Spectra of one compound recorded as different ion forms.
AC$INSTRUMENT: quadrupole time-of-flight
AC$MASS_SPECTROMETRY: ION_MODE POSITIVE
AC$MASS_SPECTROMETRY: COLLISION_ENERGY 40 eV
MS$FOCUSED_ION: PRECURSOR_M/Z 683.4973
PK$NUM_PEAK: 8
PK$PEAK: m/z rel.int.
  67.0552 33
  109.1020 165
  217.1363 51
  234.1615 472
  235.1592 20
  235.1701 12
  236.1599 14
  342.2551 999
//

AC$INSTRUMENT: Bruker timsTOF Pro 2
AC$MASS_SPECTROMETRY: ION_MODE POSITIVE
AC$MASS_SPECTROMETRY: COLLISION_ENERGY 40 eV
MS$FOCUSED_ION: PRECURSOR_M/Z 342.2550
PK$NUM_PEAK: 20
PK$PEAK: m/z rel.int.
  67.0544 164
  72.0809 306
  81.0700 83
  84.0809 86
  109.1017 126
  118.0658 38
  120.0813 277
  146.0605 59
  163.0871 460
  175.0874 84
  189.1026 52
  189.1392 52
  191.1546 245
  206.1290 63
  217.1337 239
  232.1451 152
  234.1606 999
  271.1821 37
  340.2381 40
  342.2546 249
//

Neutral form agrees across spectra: 341.2450 from 683.4973 as [2M+H]+, 341.2477 from 342.2550 as [M+H]+.
Predicted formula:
C21H31N3O
What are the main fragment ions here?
from the [2M+H]+ precursor, 342.2551 C21H32N3O+, 234.1615 C13H20N3O+, 109.1020 C8H13+, 67.0552 C5H7+
Compound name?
N-(1,1-dicyclopropylethyl)-4-(4-ethylpiperazin-1-yl)benzamide
In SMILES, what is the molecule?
CCN1CCN(c2ccc(C(=O)NC(C)(C3CC3)C3CC3)cc2)CC1
